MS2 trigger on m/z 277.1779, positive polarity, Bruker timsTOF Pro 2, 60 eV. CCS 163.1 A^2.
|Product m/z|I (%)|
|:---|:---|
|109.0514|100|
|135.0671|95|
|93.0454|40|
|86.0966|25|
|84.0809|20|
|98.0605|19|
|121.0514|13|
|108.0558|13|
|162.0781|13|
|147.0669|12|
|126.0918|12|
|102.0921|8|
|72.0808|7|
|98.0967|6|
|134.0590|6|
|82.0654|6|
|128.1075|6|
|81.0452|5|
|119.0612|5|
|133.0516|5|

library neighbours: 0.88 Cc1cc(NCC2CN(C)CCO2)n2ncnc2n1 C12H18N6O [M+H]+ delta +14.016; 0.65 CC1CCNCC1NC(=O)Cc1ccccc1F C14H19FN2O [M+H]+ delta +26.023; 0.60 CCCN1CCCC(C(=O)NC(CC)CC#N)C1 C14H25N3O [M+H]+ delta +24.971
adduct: [M+H]+
formula: C13H20N6O
fragments: 135.0671 C6H7N4+; 98.0605 C5H8NO+; 93.0454 C5H5N2+; 86.0966 C5H12N+; 84.0809 C5H10N+
smiles: CCN1CCOC(CNc2cc(C)nc3ncnn23)C1
